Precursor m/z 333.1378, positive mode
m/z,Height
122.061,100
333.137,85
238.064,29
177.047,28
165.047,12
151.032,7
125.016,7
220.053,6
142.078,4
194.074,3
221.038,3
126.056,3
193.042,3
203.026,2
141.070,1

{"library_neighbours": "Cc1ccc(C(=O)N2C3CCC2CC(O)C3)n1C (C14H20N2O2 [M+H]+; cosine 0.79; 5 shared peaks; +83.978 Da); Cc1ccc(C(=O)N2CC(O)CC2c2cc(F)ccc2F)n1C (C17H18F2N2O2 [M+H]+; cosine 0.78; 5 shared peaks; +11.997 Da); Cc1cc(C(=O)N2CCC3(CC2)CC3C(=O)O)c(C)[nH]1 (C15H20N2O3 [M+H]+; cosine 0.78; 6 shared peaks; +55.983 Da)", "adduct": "[M+H]+", "formula": "C18H21ClN2O2", "fragments": "238.064 C12H13ClNO2+; 220.053 C12H11ClNO+; 177.047 C11H10Cl+; 165.047 C10H10Cl+; 151.032 C9H8Cl+; 142.078 C11H10+; 125.016 C7H6Cl+; 122.061 C7H8NO+", "diagnostic_ions": "125.016 = chlorobenzyl", "smiles": "Cc1ccc(C(=O)N2CC(CO)C(c3ccc(Cl)cc3)C2)n1C", "instrument": "Bruker timsTOF Pro 2", "collision_energy": "20 eV"}
